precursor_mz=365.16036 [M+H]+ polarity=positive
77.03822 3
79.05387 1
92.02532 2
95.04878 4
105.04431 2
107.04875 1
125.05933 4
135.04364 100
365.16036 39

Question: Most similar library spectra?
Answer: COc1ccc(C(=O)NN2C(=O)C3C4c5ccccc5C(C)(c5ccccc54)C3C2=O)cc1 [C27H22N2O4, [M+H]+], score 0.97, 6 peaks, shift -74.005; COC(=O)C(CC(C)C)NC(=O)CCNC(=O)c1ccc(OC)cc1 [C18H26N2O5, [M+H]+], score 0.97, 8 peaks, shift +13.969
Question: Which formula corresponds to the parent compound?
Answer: C20H20N4O3
Question: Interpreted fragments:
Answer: 135.04364 C8H7O2+, 95.04878 C6H7O+, 77.03822 C6H5+
Question: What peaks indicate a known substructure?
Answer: 135.04364 = methylenedioxybenzyl or methoxybenzoyl; 77.03822 = phenyl
Question: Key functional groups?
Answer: amide, methoxy, benzene ring, piperazine, furan
Question: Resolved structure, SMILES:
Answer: c1ccc(-c2ccc(N3CCN(C(=O)c4ccc(OC)cc4)CC3)nn2)o1
Question: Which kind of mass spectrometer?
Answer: Orbitrap ID-X
Question: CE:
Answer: stepped or merged NCE 20/30/60
